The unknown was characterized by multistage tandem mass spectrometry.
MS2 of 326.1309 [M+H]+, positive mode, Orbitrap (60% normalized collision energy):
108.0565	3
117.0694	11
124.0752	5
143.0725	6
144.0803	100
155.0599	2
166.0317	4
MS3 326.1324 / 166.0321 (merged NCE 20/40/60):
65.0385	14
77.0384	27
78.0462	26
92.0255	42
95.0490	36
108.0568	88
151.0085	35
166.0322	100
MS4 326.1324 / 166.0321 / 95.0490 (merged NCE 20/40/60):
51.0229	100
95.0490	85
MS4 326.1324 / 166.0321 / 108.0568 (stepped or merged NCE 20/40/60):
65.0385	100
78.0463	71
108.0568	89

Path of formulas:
C18H20N3OS+, minus C10H12N2 gives C8H8NOS+, minus C2HNS gives C6H7O+
C18H20N3OS+, minus C10H12N2 gives C8H8NOS+, minus CNS gives C7H8O+
formula: C18H19N3OS
smiles: c12ccccc1c(CCNC(=S)Nc1ccc(OC)cc1)c[nH]2
